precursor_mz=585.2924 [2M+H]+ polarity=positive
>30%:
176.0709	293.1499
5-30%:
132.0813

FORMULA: C15H20N2O4
SMILES: O=C1OCCN1c1ccc(CNC2COCCOC2)cc1
INSTRUMENT: Bruker timsTOF Pro 2
COLLISION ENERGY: stepped 20/40/60 eV
CCS: 226.8
